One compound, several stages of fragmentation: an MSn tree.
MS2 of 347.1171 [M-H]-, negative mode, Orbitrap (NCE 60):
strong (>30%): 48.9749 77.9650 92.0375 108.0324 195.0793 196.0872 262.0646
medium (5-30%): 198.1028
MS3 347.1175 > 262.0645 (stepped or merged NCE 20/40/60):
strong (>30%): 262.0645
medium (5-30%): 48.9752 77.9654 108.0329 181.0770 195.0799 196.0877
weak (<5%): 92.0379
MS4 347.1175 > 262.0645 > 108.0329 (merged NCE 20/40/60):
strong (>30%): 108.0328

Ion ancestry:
C16H19N4O3S- -(C4H7NO)-> C12H12N3O2S-
Formula: C16H20N4O3S
Name: Torasemide
Smiles: Cc1cccc(Nc2ccncc2S(=O)(=O)NC(=O)NC(C)C)c1
